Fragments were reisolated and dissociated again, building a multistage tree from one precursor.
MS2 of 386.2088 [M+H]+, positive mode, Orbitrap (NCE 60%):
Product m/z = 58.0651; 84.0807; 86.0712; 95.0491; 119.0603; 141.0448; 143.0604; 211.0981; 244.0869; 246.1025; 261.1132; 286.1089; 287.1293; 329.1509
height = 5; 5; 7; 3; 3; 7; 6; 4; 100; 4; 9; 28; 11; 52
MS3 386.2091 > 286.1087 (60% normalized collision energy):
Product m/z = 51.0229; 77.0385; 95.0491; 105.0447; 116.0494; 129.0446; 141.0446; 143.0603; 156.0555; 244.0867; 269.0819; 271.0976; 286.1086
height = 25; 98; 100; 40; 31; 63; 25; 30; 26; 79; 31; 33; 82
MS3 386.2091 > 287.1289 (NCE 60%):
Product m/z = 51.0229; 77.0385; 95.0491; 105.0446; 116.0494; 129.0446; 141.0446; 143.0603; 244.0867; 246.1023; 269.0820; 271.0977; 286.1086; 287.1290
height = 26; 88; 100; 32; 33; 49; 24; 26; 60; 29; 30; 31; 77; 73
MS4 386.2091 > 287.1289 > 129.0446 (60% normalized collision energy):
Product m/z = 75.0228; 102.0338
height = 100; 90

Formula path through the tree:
C22H24N7+ -(C5H12N2)-> C17H12N5+
Formula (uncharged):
C22H23N7
Translate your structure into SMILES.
c1ccccc1-n1ncc2c(Nc3ccccc3)nc(N3CCN(C)CC3)nc21
